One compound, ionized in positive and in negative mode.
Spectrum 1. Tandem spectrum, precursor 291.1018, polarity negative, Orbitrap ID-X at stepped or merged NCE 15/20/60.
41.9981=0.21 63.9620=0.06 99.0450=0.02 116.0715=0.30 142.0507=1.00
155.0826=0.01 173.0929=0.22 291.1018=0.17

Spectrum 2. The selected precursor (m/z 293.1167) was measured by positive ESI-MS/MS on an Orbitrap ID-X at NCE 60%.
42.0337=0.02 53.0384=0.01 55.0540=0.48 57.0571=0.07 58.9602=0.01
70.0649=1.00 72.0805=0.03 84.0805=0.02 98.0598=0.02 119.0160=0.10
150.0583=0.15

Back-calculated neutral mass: 292.1091 from 291.1018 as [M-H]-; 292.1094 from 293.1167 as [M+H]+.
Molecular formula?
C11H20N2O5S
Peak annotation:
from the [M-H]- precursor, 173.0929 C7H13N2O3-, 142.0507 C6H8NO3-, 116.0715 C5H10NO2-, 63.9620 O2S-, 41.9981 CNO-
Tentative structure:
CC(C)C(NC(=O)N(C)C1CCS(=O)(=O)C1)C(=O)O
Proper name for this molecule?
(2R)-2-{[(1,1-dioxo-1lambda6-thiolan-3-yl)(methyl)carbamoyl]amino}-3-methylbutanoic acid
